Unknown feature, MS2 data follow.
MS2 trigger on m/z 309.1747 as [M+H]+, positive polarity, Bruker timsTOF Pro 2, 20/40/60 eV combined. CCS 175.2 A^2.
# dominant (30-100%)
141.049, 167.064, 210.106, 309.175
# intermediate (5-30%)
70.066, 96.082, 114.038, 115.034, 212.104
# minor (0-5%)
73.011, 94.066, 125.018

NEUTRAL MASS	308.1671
PRECURSOR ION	C15H25N4OS+
DIAGNOSTIC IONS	70.066 = pyrrolinium (proline/pyrrolidine immonium)
FORMULA	C15H24N4OS
GROUPS	amide, tertiary amine, aniline nitrogen, piperazine, pyrrolidine, thiazole
SMILES	Cc1csc(N2CCN(C(C)C(=O)N3CCCC3)CC2)n1
